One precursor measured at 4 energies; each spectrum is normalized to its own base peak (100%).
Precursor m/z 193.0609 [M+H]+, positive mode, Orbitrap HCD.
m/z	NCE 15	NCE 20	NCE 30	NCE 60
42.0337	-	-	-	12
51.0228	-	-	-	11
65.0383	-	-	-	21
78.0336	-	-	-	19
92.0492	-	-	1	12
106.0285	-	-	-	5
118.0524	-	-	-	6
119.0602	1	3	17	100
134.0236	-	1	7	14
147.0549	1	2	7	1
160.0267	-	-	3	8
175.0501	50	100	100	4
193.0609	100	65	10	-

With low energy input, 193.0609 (C9H9N2O3+) is the prominent product ion; with high energy input, 119.0602 (C7H7N2+) is.
{"formula": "C9H8N2O3", "smiles": "Cn1cc(-c2ccoc2C(=O)O)cn1"}
